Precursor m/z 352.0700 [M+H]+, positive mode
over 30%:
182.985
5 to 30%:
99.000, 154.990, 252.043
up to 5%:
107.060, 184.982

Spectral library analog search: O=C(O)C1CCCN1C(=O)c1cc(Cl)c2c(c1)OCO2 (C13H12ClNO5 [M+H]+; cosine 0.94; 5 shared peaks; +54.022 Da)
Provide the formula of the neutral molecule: C15H14ClN3O5
Write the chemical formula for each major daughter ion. 252.043 C12H11ClNO3+, 182.985 C8H4ClO3+, 154.990 C7H4ClO2+
Groups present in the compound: amide, benzene ring, pyrazole, aryl chloride
Give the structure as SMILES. [nH]1cc(OC2COCC2NC(=O)c2cc(Cl)c3c(c2)OCO3)cn1
Which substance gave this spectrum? 7-chloro-N-[(3S,4S)-4-(1H-pyrazol-4-yloxy)oxolan-3-yl]-1,3-dioxaindane-5-carboxamide
Instrument: Bruker timsTOF Pro 2
Collision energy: 40 eV
CCS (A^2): 175.3
